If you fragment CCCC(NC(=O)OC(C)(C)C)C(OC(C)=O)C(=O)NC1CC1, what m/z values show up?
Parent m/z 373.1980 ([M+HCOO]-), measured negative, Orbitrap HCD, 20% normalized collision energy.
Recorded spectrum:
strong (>30%): 44.9976 [CHO2-] 209.1290 [C11H17N2O2-] 211.1082 [C10H15N2O3-] 140.0347 [C6H6NO3-]
medium (5-30%): 194.0814 [C10H12NO3-] 59.0132 [C2H3O2-] 58.0292 [C2H4NO-] 168.1024 [C9H14NO2-] 167.1183 [C9H15N2O-]
weak (<5%): 253.1192 [C12H17N2O4-] 170.0816 [C8H12NO3-]
